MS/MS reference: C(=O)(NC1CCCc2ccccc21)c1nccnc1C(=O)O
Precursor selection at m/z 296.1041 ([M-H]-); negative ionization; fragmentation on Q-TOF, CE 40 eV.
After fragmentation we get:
79.0301 1.00 C4H3N2-, 122.0361 0.93 C5H4N3O-, 91.0554 0.91 C7H7-, 116.0509 0.13 C8H6N-, 252.1109 0.06, 172.0769 0.02 C11H10NO-
CCS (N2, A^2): 171.4
